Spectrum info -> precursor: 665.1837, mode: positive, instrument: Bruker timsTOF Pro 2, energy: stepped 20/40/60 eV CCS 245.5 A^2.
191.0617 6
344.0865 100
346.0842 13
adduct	[2M+Na]+
formula	C15H19N3OS2
fragments	344.0865 C15H19N3NaOS2+, 191.0617 C8H12N2NaS+
groups	urea; pyrrolidine; thiophene; thiazole
smiles	Cc1nc(C2CCCN2C(=O)NCc2cscc2C)cs1
name	2-(2-methyl-1,3-thiazol-4-yl)-N-[(4-methylthiophen-3-yl)methyl]pyrrolidine-1-carboxamide
